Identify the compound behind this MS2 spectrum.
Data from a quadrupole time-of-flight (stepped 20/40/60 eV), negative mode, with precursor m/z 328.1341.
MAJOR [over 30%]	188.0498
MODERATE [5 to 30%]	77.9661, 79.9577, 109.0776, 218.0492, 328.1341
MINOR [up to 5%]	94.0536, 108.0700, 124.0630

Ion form [M-H]-; neutral M computed as 328.1341 + 1.0073 = 329.1414.
How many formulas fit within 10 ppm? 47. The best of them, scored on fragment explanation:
C14H23N3O4S +1.4 ppm, 100%
C11H24FN3O5S -2.1 ppm, 100%
C12H28NO5PS -3.7 ppm, 100%
Parsimony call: C14H23N3O4S (+1.4 ppm, RDBE 5) beats C11H24FN3O5S, which covers the fragments equally but needs more heteroatom kinds.
Breaking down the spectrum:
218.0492 C8H12NO4S-, loss of C6H10N2
188.0498 C6H10N3O2S-, loss of C8H12O2
109.0776 C6H9N2-, loss of C8H13NO4S
108.0700 C6H8N2-, loss of C8H14NO4S
79.9577 O3S-, loss of C14H22N3O
77.9661 NO2S-, loss of C14H22N2O2
Substructure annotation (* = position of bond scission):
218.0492 *S(=O)(=O)NC1CCCCCC1C(=O)O
188.0498 *NS(=O)(=O)c1c[nH]c(C(C)C)n1
109.0776 *c1c[nH]c(C(C)C)n1
108.0700 *c1c[nH]c(C(C)C)n1
Verdict: rac-(1R,2S)-2-[2-(propan-2-yl)-1H-imidazole-4-sulfonamido]cycloheptane-1-carboxylic acid, formula C14H23N3O4S, SMILES CC(C)c1nc(S(=O)(=O)NC2CCCCCC2C(=O)O)c[nH]1.
